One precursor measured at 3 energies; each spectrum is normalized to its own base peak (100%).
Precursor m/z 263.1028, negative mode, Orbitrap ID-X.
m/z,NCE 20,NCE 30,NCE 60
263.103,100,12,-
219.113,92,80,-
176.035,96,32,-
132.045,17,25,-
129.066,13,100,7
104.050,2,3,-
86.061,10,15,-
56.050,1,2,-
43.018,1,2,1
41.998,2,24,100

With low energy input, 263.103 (C13H15N2O4-) is the prominent product ion; with high energy input, 41.998 (CNO-) is.
adduct	[M-H]-
fragments	219.113 C12H15N2O2-; 176.035 C9H6NO3-; 132.045 C8H6NO-; 129.066 C5H9N2O2-; 86.061 C4H8NO-; 41.998 CNO-
formula	C13H16N2O4
smiles	O=C(O)c1cccc(CNC(=O)N2CCOCC2)c1
